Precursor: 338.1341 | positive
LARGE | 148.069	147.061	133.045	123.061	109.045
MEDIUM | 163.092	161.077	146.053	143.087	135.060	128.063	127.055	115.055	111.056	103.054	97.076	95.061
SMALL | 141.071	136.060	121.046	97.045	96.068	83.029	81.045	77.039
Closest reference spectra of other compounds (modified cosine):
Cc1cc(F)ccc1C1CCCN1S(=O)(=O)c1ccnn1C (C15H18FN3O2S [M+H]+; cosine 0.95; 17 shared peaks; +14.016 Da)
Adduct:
[M+H]+
Monoisotopic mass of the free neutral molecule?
337.1260
Neutral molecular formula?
C16H20FN3O2S
What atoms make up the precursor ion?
C16H21FN3O2S+
Fragment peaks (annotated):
148.069 C10H9F+, 147.061 C10H8F+, 133.045 C9H6F+, 123.061 C8H8F+, 109.045 C7H6F+
SMILES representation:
c1cc(F)cc(C)c1C1CCCN1S(=O)(=O)c1c(C)cnn1C
What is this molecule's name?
5-{[2-(4-fluoro-2-methylphenyl)pyrrolidin-1-yl]sulfonyl}-1,4-dimethyl-1H-pyrazole
Instrument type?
Bruker timsTOF Pro 2
Collision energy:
60 eV
Collision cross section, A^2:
169.5
